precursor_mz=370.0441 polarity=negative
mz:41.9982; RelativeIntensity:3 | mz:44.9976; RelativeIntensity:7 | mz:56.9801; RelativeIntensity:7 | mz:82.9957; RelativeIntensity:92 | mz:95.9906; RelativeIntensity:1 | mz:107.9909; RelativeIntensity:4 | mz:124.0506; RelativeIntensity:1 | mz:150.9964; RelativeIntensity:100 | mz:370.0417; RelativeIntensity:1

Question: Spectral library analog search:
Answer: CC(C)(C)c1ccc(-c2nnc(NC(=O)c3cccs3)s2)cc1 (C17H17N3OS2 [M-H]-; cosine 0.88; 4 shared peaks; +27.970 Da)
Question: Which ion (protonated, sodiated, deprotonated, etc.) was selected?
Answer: [M-H]-
Question: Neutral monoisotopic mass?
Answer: 371.0511
Question: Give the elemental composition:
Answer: C16H13N5O2S2
Question: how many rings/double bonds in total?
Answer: 13
Question: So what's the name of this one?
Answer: 1-METHYL-N-({5-[3-(THIOPHEN-2-YL)-1,2,4-OXADIAZOL-5-YL]THIOPHEN-2-YL}METHYL)-1H-PYRAZOLE-5-CARBOXAMIDE
Question: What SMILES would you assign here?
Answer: Cn1nccc1C(=O)NCc1ccc(-c2nc(-c3cccs3)no2)s1
Question: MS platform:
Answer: Orbitrap ID-X, MSn scans merged into one pseudo-MS2
Question: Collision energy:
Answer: NCE 20/30/40/60 merged
